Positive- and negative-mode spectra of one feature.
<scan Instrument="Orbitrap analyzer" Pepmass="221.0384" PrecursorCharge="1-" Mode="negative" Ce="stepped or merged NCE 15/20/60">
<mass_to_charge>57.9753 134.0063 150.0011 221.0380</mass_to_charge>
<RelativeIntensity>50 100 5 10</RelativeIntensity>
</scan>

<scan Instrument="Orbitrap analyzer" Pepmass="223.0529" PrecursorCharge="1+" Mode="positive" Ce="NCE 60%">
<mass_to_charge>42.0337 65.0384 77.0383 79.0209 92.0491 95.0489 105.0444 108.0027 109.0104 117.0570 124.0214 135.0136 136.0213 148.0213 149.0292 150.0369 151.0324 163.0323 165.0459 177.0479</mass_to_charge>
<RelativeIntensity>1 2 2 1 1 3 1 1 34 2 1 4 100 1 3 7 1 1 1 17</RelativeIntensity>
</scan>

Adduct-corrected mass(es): 222.0457 from 221.0384 as [M-H]-, 222.0456 from 223.0529 as [M+H]+.
1. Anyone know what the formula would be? C10H10N2O2S
2. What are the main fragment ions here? from the [M-H]- precursor, 134.0063 C7H4NS-
3. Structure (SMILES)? CN(CC(=O)O)c1nc2ccccc2s1
